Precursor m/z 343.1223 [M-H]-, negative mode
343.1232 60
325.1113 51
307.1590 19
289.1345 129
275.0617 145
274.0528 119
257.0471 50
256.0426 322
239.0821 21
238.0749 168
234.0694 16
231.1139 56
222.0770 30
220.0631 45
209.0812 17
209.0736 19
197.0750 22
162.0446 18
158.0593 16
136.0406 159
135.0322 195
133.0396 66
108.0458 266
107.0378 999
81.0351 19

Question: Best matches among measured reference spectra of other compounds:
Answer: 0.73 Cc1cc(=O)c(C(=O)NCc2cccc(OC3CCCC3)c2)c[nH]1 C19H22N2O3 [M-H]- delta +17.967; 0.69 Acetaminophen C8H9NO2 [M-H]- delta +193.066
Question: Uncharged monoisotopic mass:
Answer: 344.1292
Question: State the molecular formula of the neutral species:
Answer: C19H21ClN2O2
Question: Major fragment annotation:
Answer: 325.1113 C19H18ClN2O-; 289.1345 C19H17N2O-; 274.0528 C14H11ClN2O2-; 238.0749 C14H10N2O2-; 231.1139 C13H15N2O2-; 136.0406 C7H6NO2-; 133.0396 C7H5N2O-; 108.0458 C6H6NO-
Question: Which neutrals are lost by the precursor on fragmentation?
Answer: H2O (water) to 325.1113
Question: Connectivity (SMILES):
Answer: Cc1cc(=O)c(C(=O)N(Cc2ccccc2Cl)C2CCCC2)c[nH]1
Question: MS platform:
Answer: Bruker timsTOF Pro 2
Question: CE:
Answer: 40 eV
Question: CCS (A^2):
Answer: 184.7
